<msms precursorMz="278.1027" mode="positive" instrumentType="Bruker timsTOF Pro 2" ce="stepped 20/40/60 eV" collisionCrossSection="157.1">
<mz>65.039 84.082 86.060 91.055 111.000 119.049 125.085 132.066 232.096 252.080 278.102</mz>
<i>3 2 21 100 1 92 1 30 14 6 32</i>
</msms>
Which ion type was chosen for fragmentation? [M+H]+. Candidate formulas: C14H15NO5 (+1.4 ppm), C9H18F3NO3S (-1.9 ppm), C7H18ClF2N5S (+5.3 ppm), C12H20FNOS2 (-5.8 ppm), C13H16N3O2P (-9.3 ppm); 21 CHNOPSFCl formulas within 10 ppm. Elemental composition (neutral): C14H15NO5. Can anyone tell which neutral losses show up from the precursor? CH2O2 (formic acid (or H2O + CO)) to 232.096. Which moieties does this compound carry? carboxylic acid; amide; benzene ring; morpholine. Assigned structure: O=C(O)C1CN(C(=O)C2COc3ccccc32)CCO1.
